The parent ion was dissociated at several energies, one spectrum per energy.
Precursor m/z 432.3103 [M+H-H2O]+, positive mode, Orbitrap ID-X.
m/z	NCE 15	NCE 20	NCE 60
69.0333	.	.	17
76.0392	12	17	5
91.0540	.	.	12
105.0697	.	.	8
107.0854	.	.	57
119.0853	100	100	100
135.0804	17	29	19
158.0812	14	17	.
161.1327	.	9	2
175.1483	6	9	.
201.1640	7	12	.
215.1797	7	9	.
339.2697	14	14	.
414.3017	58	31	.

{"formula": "C26H43NO5", "class": "Lipids and lipid-like molecules > Steroids and steroid derivatives > Bile acids, alcohols and derivatives", "np_class": "Terpenoids > Steroids > Cholane steroids", "smiles": "CC(CCC(=O)NCC(=O)O)C1CCC2C3C(O)CC4CC(O)CCC4(C)C3CCC12C", "main_family": "Hominidae"}
